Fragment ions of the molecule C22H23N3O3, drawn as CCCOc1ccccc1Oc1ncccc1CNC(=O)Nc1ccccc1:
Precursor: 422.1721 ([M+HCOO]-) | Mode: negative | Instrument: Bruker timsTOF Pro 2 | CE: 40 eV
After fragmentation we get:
92.050(1000) / 195.056(70) / 108.021(51) / 151.076(36) / 185.049(25) / 109.030(24) / 197.073(22)
